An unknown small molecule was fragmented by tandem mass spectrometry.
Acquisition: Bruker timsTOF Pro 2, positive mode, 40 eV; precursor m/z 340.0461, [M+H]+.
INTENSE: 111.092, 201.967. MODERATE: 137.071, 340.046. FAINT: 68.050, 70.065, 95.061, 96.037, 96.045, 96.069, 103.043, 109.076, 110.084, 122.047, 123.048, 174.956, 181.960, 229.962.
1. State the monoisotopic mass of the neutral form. 339.0383
2. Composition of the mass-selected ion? C14H16BrFN3O+
3. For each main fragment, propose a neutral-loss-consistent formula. 201.967 C7H6BrFN+; 174.956 C6H5BrF+; 137.071 C7H9N2O+; 111.092 C6H11N2+
4. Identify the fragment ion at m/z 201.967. C7H6BrFN+
5. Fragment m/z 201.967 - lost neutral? C7H10N2O
6. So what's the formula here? C14H15BrFN3O
7. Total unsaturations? 8
8. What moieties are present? amide, benzene ring, pyrazole, aryl fluoride, aryl bromide
9. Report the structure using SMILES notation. Cc1nn(C)c(C)c1C(=O)Nc1ccc(Br)c(C)c1F
10. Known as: N-(4-bromo-2-fluoro-3-methylphenyl)-1,3,5-trimethyl-1H-pyrazole-4-carboxamide
